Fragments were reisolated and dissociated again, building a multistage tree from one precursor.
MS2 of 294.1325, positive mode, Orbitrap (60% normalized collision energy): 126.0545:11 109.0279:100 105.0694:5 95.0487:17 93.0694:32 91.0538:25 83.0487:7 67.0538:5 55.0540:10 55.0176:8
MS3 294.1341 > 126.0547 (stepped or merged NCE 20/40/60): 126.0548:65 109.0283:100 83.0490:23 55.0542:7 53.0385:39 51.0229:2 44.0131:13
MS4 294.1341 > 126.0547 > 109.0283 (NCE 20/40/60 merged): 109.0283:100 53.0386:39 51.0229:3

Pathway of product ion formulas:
C15H20NO5+ -(C9H12O3)-> C6H8NO2+ -(H3N)-> C6H5O2+
ADDUCT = [M+H]+
FORMULA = C15H19NO5
SMILES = Cc1coc(C(=O)NC2CCOC3(C2)CC(C(=O)O)C3)c1
